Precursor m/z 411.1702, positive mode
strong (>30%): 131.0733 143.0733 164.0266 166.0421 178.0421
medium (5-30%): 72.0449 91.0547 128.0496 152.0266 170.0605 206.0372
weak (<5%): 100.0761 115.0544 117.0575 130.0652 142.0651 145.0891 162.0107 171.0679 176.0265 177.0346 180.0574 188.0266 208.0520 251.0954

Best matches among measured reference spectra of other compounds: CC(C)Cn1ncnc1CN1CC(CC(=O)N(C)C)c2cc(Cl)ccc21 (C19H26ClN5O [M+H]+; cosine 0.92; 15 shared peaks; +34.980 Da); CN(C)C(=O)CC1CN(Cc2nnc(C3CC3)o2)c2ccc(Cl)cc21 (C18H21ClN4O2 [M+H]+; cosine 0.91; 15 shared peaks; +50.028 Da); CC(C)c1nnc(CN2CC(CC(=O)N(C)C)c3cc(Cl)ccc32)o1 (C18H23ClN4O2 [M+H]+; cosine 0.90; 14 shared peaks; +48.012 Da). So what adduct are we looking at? [M+H]+. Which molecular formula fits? C21H23ClN6O. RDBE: 13. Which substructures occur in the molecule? amide, aniline nitrogen, benzene ring, aryl chloride. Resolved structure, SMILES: CN(C)C(=O)CC1CN(Cc2nnnn2Cc2ccccc2)c2ccc(Cl)cc21. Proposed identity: 2-{1-[(1-benzyl-1H-1,2,3,4-tetrazol-5-yl)methyl]-5-chloro-2,3-dihydro-1H-indol-3-yl}-N,N-dimethylacetamide. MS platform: Bruker timsTOF Pro 2. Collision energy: 60 eV. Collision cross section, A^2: 193.8.
